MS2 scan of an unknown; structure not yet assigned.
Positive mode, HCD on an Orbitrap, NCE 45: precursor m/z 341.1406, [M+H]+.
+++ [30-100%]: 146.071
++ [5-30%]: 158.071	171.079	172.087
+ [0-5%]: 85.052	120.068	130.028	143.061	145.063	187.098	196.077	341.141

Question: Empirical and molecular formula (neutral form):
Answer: C18H17FN4O2
Question: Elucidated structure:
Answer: O=C(COc1ccc(F)cc1)NCCn1cc(-c2ccncc2)cn1
